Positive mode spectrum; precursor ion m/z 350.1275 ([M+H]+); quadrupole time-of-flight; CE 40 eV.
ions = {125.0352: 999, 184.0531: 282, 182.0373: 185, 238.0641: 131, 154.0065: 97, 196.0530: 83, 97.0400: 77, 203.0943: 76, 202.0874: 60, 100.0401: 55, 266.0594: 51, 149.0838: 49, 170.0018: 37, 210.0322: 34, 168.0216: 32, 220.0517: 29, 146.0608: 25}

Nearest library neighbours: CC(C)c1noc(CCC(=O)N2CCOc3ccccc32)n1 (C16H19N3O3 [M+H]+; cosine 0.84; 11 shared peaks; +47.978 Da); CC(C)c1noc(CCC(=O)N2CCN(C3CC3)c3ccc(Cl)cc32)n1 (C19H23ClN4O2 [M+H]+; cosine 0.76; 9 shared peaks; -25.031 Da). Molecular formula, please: C17H20ClN3O3. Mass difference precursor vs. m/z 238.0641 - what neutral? C5H8N2O. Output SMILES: CC1CN(C(=O)CCc2nc(C(C)C)no2)c2cccc(Cl)c2O1.
